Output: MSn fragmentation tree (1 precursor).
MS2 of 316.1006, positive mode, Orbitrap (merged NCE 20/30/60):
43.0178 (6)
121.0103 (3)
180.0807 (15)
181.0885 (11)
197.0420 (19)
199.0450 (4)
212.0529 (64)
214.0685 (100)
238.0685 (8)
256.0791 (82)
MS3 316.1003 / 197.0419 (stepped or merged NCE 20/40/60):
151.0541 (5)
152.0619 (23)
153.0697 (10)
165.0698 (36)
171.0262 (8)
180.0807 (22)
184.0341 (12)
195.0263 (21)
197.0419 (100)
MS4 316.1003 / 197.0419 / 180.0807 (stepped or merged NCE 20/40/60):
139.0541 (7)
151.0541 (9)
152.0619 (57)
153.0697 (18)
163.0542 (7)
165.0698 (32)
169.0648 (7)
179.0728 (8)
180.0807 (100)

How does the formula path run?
C17H18NO3S+, minus C4H9NO3 gives C13H9S+
- Which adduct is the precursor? [M+H]+
- Neutral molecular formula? C17H17NO3S
- Report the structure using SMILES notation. CC(=O)Nc1ccc(Sc2ccccc2COC(C)=O)cc1
- Common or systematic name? 2-{[4-(acetylamino)phenyl]sulfanyl}benzyl acetate
